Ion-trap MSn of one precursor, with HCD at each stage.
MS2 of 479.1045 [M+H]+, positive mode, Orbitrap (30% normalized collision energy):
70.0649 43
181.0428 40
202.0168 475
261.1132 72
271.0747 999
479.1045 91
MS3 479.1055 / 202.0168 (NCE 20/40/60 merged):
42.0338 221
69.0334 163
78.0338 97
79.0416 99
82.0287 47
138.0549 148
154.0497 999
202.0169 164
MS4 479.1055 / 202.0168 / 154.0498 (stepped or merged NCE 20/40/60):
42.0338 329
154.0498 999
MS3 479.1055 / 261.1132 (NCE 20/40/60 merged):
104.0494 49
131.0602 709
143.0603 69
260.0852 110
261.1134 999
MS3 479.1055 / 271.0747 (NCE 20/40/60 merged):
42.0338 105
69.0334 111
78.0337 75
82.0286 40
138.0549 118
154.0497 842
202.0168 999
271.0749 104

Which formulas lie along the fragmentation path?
C20H23N4O6S2+, minus C13H15N3O2S gives C7H8NO4S+, minus OS gives C7H8NO3+
C20H23N4O6S2+, minus C9H8N2O2S gives C11H15N2O4S+
Q: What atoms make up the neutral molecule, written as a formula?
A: C20H22N4O6S2
Q: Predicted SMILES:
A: COC(=O)c1cc(S(=O)(=O)N2CCCC2C(=O)Nc2nc3ccc(OC)cc3s2)cn1C
